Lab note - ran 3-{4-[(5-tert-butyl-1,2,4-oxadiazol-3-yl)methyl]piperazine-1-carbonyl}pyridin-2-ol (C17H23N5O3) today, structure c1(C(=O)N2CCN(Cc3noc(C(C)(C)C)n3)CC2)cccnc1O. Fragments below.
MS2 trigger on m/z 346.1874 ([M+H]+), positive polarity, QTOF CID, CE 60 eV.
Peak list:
# +++ 30-100%
94.0289 122.0240
# ++ 5-30%
70.0653 99.0918 121.0401 165.0660
# + 0-5%
66.0341 84.0683 93.0447 98.0843
Ion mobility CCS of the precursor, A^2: 184.8
